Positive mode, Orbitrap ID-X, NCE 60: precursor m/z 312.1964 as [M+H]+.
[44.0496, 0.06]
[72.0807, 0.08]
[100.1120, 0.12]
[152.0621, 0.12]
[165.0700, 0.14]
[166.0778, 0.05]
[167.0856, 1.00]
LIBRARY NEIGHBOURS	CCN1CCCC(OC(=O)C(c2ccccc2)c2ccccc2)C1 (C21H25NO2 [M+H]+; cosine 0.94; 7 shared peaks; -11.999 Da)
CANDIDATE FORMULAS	C12H27ClFN5O (+1.0 ppm), C15H28F3NS (-1.1 ppm), C14H31Cl2N3 (-1.2 ppm), C20H25NO2 (+1.9 ppm); 11 CHNOPSFCl formulas within 5 ppm
FORMULA	C20H25NO2
CLASS	Benzene and substituted derivatives / Diphenylmethanes
SMILES	CCN(CC)CCOC(=O)C(c1ccccc1)c1ccccc1
NAME	adiphenine
